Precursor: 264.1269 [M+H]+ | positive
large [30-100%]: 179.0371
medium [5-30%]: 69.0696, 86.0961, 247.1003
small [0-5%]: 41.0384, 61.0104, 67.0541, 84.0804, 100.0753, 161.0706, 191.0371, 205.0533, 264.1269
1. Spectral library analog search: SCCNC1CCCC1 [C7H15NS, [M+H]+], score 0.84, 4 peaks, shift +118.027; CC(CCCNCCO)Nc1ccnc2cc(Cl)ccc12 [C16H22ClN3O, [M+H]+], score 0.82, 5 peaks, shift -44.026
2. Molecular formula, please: C14H18ClN3
3. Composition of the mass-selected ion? C14H19ClN3+
4. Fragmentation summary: 247.1003 C14H16ClN2+; 191.0371 C10H8ClN2+; 179.0371 C9H8ClN2+; 86.0961 C5H12N+; 69.0696 C5H9+
5. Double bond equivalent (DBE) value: 7
6. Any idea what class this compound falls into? Organoheterocyclic compounds > Quinolines and derivatives > Aminoquinolines and derivatives
7. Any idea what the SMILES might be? CC(CCCN)Nc1ccnc2cc(Cl)ccc12
8. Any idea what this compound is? Didesethyl Chloroquine
9. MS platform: Orbitrap ID-X
10. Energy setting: NCE 45
